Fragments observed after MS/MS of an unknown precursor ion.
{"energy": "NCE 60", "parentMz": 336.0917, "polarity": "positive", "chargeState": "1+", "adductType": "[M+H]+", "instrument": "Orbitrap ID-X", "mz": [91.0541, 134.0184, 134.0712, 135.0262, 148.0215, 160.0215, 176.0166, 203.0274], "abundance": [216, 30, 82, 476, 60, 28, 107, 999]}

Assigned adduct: [M+H]+. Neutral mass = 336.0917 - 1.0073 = 335.0844 Da.
We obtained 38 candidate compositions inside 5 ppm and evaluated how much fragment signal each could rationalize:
C9H15ClFN9S +0.2 ppm, 100%
C17H13N5OS +1.0 ppm, 100%
C14H14FN5O2S -2.4 ppm, 100%
C15H18N3O2PS -3.9 ppm, 100%
Equal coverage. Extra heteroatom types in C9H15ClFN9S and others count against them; C17H13N5OS stands (+1.0 ppm, RDBE 14).
Working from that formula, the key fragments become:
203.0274 C10H7N2OS+, loss of C7H7N3
134.0712 C7H8N3+, loss of C10H6N2OS
Final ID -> Cc1cn2nc(C(=O)Nc3nc(-c4ccccc4)cs3)ccc2n1 | C17H13N5OS
